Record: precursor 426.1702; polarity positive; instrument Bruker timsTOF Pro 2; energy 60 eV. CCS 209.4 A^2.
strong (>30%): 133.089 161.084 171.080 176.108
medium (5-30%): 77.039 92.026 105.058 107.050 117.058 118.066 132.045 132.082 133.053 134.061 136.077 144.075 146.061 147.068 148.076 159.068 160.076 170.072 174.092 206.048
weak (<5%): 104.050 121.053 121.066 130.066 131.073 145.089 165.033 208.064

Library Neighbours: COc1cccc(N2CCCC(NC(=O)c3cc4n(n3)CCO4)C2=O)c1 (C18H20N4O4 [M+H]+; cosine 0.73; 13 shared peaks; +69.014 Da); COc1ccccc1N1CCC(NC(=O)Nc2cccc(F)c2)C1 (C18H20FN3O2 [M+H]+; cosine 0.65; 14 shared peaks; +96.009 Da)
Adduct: [M+H]+
Candidate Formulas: C15H26F2N5O5P (-2.4 ppm), C22H24ClN5O2 (+2.5 ppm), C21H24N5O3P (+2.9 ppm); 158 CHNOPSFCl formulas within 10 ppm
Formula: C22H24ClN5O2
Rdbe: 13
Smiles: c1(C)cc(C)n(-c2ccc(Cl)c(C(=O)NC3CCN(c4cccc(OC)c4)C3)n2)n1
